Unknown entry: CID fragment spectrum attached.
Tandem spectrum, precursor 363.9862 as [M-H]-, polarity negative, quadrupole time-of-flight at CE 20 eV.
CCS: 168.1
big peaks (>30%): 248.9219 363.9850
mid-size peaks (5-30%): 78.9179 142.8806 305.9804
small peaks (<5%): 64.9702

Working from [M-H]-: M = 363.9862 + 1.0073 = 364.9935 Da.
Elemental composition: C12H16BrNO5S, +0.6 ppm, RDBE 5.
Fragment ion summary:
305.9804 C10H13BrNO3S-, loss of C2H2O2
248.9219 C7H6BrO3S-, loss of C5H9NO2
78.9179 Br-, loss of C12H15NO5S; bromide
Pieces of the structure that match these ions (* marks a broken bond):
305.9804 *N(CCC)S(=O)(=O)c1cc(OC)ccc1Br
248.9219 *S(=O)(=O)c1cc(OC)ccc1Br
Structure: O(C)c1ccc(Br)c(S(=O)(=O)N(CCC)CC(=O)O)c1 (C12H16BrNO5S).
